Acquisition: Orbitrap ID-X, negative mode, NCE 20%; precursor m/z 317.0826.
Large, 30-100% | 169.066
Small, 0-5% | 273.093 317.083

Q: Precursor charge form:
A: [M-H]-
Q: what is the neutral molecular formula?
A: C20H14O4
Q: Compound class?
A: Benzophenones
Q: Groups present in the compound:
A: carboxylic acid, ketone, phenol, benzene ring
Q: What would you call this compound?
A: Fendizoic acid
Q: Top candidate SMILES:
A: c1(C(=O)O)ccccc1C(=O)c1ccc(O)c(-c2ccccc2)c1
